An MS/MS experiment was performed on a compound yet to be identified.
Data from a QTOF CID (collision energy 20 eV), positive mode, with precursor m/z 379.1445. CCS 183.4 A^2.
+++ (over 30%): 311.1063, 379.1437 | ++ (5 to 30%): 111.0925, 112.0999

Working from [M+H]+: M = 379.1445 - 1.0073 = 378.1372 Da.
127 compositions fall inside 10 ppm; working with C17H22N4O4S (+2.8 ppm; RDBE 9).
Formulas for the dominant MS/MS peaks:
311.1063 C14H19N2O4S+, loss of C3H4N2
112.0999 C6H12N2+, loss of C11H11N2O4S
111.0925 C6H11N2+, loss of C11H12N2O4S
The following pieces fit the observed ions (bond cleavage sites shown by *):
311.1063 *C1CN(S(=O)(=O)c2cccc3c2OCCO3)CCN1CC
112.0999 *C1CN(*)CCN1CC
111.0925 *C1CN(*)CCN1CC
On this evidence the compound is 4-(2,3-dihydro-1,4-benzodioxine-5-sulfonyl)-1-ethyl-2-(1H-imidazol-2-yl)piperazine (C17H22N4O4S), SMILES n1cc[nH]c1C1CN(S(=O)(=O)c2cccc3c2OCCO3)CCN1CC.
FYI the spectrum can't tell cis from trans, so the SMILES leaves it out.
